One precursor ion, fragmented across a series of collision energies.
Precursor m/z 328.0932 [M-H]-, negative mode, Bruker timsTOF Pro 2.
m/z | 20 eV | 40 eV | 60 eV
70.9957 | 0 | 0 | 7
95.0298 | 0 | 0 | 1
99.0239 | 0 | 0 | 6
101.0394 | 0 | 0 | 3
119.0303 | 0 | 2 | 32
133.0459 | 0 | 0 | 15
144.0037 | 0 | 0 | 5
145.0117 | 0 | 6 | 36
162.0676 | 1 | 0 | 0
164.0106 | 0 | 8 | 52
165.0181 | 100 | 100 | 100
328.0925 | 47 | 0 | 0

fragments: 165.0181 C9H6FS-; 164.0106 C9H5FS-; 145.0117 C9H5S-
formula: C17H16FN3OS
smiles: Cc1c(C(=O)NC2CCc3nccn3C2)sc2cccc(F)c12
